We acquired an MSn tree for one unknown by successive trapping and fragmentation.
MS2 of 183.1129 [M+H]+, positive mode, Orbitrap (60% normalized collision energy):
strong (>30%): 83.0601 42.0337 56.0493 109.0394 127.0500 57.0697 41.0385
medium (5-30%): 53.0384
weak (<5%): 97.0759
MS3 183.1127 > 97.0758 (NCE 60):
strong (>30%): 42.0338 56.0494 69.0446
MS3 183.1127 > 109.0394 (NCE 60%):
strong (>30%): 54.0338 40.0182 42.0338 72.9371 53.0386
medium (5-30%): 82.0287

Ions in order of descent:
C9H15N2O2+ -(C4H6O2)-> C5H9N2+
C9H15N2O2+ -(C4H10O)-> C5H5N2O+
Question: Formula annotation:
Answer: C9H14N2O2
Question: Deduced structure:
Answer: CCC(C)n1ncc(C(=O)O)c1C
